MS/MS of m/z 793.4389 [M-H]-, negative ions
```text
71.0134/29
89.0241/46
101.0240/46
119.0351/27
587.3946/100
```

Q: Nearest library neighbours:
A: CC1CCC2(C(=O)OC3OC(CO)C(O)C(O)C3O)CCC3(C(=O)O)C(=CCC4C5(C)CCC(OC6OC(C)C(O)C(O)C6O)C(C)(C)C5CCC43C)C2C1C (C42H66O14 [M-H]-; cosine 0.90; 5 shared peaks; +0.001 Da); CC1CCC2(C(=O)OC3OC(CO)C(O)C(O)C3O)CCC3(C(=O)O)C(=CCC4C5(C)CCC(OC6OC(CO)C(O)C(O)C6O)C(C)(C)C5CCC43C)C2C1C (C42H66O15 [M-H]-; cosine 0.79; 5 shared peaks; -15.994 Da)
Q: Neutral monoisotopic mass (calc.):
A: 794.4453
Q: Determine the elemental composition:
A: C42H66O14
Q: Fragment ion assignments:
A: 587.3946 C35H55O7-; 101.0240 C4H5O3-; 89.0241 C3H5O3-
Q: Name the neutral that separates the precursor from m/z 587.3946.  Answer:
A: C7H10O7
Q: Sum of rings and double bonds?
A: 10
Q: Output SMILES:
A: CC1OC(OC2CCC3(C)C(CCC4(C)C3CC=C3C5CC(C)(C)CCC5(C(=O)OC5OC(CO)C(O)C(O)C5O)CCC34C(=O)O)C2(C)C)C(O)C(O)C1O
Q: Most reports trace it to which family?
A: Rubiaceae
Q: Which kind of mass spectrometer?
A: Orbitrap ID-X
Q: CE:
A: stepped or merged NCE 20/30/60
